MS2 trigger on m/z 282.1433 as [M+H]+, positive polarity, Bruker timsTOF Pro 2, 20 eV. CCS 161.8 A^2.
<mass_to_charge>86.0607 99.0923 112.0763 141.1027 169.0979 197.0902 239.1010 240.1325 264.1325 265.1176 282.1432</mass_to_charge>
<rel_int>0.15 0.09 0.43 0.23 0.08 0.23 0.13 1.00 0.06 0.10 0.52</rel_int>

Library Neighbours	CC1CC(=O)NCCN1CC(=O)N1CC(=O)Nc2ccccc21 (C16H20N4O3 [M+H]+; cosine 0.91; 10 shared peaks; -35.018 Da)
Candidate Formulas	C11H18F3N3O2 (+3.2 ppm), C13H19N3O4 (-5.5 ppm), C13H25ClFNS (-7.1 ppm), C14H17F2N3O (+7.3 ppm); 14 CHNOPSFCl formulas within 10 ppm
Formula	C11H18F3N3O2
Smiles	CC1CC(=O)NCCN1CC(=O)N(C)CC(F)(F)F
